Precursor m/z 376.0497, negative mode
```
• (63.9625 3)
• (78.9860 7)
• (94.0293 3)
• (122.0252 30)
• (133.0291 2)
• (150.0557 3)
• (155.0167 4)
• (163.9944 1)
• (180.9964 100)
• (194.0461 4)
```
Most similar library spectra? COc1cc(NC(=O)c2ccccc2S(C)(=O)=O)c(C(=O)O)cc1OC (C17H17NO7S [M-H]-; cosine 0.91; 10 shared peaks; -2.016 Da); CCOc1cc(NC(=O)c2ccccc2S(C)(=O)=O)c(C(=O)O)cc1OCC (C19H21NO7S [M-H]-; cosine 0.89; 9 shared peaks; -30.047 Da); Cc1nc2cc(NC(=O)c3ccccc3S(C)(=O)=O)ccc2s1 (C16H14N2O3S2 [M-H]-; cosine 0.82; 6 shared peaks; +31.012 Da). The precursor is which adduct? [M-H]-. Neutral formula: C17H15NO7S. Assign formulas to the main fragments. 194.0461 C9H8NO4-; 180.9964 C8H5O3S-; 155.0167 C7H7O2S-; 122.0252 C6H4NO2-; 78.9860 CH3O2S-. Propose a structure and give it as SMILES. CS(=O)(=O)c1ccccc1C(=O)Nc1cc2c(cc1C(=O)O)OCCO2. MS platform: Bruker timsTOF Pro 2. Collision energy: 40 eV. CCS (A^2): 187.7.
